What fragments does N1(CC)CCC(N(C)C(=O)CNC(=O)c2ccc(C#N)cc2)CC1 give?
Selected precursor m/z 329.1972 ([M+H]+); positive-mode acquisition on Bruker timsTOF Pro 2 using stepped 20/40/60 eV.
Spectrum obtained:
LARGE, >30%: [112.1123 [C7H14N+] 329.1968 [C18H25N4O2+]]
MEDIUM, 5-30%: [84.0807 [C5H10N+] 130.0289 [C8H4NO+] 143.1541 [C8H19N2+]]
SMALL, <5%: [102.0342 [C7H4N+] 110.0958 [C7H12N+]]
